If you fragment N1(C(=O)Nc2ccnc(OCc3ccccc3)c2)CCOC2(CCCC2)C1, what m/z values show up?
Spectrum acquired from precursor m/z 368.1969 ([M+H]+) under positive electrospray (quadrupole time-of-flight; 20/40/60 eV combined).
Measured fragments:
{368.198, 1000}
{91.055, 960}
{227.082, 573}
{149.035, 325}
{142.123, 285}
{201.103, 81}
{81.071, 48}
{121.040, 38}
{168.103, 36}
{288.135, 35}
{99.081, 23}
Ion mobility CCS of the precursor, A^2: 194.9
